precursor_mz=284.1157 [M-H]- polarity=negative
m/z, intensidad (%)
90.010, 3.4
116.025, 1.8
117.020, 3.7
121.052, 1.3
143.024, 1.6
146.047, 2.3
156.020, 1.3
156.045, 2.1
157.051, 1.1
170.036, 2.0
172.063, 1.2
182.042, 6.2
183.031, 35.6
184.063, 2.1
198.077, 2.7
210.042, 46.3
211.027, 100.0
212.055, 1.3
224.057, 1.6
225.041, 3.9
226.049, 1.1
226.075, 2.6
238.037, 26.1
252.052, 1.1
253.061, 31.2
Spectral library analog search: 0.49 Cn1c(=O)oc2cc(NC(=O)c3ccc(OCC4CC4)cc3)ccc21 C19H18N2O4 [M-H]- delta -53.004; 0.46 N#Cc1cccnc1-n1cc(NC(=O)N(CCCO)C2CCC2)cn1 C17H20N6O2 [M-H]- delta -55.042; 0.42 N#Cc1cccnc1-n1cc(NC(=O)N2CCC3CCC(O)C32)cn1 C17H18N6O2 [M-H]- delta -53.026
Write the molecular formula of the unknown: C14H15N5O2
What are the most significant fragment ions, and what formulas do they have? 253.061 C12H7N5O2-, 117.020 C5HN4-
Anyone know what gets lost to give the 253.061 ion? C2H7
Substructures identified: methoxy; aniline nitrogen; benzene ring; pyrazole; pyrimidine
What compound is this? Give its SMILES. COc1cc(Nc2ncnc3c2cnn3C)cc(OC)c1
What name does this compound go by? N-(3,5-dimethoxyphenyl)-1-methyl-1H-pyrazolo[3,4-d]pyrimidin-4-amine
Instrument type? Bruker timsTOF Pro 2
Collision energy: 60 eV
CCS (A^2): 169.7
